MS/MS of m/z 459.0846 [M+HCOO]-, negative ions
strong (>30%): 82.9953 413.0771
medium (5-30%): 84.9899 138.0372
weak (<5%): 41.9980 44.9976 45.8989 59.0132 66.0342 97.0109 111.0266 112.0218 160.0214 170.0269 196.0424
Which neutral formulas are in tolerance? C18H17F3N2O4S (+0.7 ppm), C13H13ClF2N10O2 (-3.8 ppm), C18H20ClF5OS (+4.9 ppm); 137 CHNOPSFCl formulas within 5 ppm. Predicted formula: C18H17F3N2O4S. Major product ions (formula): 413.0771 C18H16F3N2O4S-. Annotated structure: O=C(NCc1ccc(OC(F)(F)F)cc1)C1COCC(=O)N1Cc1cccs1. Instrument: Orbitrap ID-X. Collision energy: stepped or merged NCE 15/20/60.
